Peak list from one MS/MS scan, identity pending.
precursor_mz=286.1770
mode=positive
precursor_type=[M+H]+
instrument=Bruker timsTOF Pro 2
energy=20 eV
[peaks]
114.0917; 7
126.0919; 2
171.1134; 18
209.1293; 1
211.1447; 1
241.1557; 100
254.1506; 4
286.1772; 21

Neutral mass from [M+H]+: 286.1770 - 1.0073 = 285.1697 Da.
The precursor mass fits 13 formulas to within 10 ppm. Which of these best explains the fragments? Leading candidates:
C13H23N3O4 +3.0 ppm, 100%
C11H25F2N3OS +3.8 ppm, 83%
C11H20FN7O -5.7 ppm, 7%
C13H23F4NO -6.5 ppm, 6%
C8H21F2N7O2 -9.7 ppm, 7%
Peak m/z 171.1134 is consistent with C8H15N2O2+, a subformula of C13H23N3O4 but not of C11H25F2N3OS.
We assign C13H23N3O4, which fits the MS/MS peaks best (+3.0 ppm; RDBE = 4).
Working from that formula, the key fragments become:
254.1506 C12H20N3O3+, loss of methanol (CH4O)
241.1557 C12H21N2O3+, loss of formamide (or NH3 + CO) (CH3NO)
171.1134 C8H15N2O2+, loss of C5H9NO2
114.0917 C6H12NO+, loss of C7H12N2O3
This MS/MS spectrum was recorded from COCC1(C(N)=O)CCCN1CC(=O)N1CCOCC1, which has the formula C13H23N3O4.
